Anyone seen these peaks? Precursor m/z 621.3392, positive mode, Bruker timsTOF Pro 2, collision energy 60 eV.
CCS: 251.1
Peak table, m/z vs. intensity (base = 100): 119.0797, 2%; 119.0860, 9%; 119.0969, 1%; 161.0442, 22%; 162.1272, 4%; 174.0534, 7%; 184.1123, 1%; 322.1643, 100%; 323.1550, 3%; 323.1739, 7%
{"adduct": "[2M+Na]+", "formula": "C16H21N5O", "precursor_ion": "C32H42N10NaO2+", "fragments": "322.1643 C16H21N5NaO+, 161.0442 C5H6N4NaO+, 119.0860 C9H11+", "smiles": "Cc1ccc(C)c(CN(C)Cc2nnc3n2CCNC3=O)c1"}
